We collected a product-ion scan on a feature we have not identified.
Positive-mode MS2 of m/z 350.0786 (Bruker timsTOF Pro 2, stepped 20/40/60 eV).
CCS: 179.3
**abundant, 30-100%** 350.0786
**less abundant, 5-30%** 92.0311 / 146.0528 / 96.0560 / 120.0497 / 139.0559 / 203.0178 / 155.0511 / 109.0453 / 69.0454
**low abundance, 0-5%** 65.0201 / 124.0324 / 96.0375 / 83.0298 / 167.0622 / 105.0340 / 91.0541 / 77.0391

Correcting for [M+H]+, the parent compound comes out at 350.0786 - 1.0073 = 349.0713 Da.
Mass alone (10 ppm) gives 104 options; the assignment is C13H14F3N3O3S, error +1.5 ppm, RDBE 7.
Fragment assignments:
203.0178 C8H8FO3S+, loss of C5H7F2N3
146.0528 C5H6F2N3+, loss of C8H9FO3S
139.0559 C8H8FO+, loss of C5H7F2N3O2S
109.0453 C7H6F+, loss of C6H9F2N3O3S; fluorobenzyl
96.0560 C4H6N3+, loss of C9H9F3O3S
69.0454 C3H5N2+, loss of C10H10F3NO3S
65.0201 C2H3F2+, loss of C11H12FN3O3S
Note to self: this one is N(c1cnn(CC(F)F)c1)S(=O)(=O)c1ccc(OC)c(F)c1C, C13H14F3N3O3S.
